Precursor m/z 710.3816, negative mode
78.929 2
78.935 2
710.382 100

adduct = [M-H]-
formula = C31H53N9O10
rdbe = 10
instrument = Orbitrap ID-X
collision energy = NCE 20
